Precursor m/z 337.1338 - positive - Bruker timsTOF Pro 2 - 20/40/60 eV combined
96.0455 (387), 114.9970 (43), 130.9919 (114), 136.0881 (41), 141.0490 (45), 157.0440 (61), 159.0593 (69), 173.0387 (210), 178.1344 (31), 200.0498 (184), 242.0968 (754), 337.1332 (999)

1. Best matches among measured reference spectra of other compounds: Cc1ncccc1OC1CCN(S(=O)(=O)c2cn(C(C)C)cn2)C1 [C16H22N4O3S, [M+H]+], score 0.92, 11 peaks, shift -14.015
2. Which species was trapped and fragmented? [M+H]+
3. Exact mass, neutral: 336.1256
4. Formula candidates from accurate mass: C13H14F2N8O (+2.0 ppm), C15H20N4O3S (+2.7 ppm), C14H22ClFN2O4 (+3.9 ppm), C22H21ClO (-4.7 ppm), C16H13FN8 (+5.4 ppm); 65 CHNOPSFCl formulas within 10 ppm
5. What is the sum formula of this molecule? C15H20N4O3S
6. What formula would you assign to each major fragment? 242.0968 C10H16N3O2S+; 130.9919 C3H3N2O2S+; 96.0455 C5H6NO+
7. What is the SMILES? CC(C)n1cnc(S(=O)(=O)N2CCC(Oc3cccnc3)C2)c1
